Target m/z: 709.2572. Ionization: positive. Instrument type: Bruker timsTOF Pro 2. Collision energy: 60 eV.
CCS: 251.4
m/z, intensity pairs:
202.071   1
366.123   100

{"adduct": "[2M+Na]+", "neutral_mass": "343.1332", "formula": "C18H18FN3O3"}
